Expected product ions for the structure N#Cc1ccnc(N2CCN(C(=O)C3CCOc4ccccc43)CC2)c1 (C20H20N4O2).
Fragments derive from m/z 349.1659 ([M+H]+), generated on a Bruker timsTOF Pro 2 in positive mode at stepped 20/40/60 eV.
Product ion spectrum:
[349.1667,45]|[189.1144,39]|[146.0721,25]|[133.0653,100]|[105.0703,50]|[103.0549,6]|[79.0547,5]|[77.0391,5]
